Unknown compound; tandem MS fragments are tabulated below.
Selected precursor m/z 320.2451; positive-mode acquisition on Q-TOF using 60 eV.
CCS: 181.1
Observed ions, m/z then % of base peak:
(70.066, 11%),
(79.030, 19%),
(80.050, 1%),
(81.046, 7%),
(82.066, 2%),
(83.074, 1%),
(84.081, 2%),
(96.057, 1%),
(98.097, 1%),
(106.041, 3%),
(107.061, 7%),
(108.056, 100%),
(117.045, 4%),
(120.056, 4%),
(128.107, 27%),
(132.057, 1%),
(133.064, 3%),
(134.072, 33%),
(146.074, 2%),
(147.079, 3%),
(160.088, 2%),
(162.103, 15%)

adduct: [M+H]+
formula: C17H29N5O
smiles: CC1COCCN1CCN(C)C1CCN(c2cnccn2)CC1
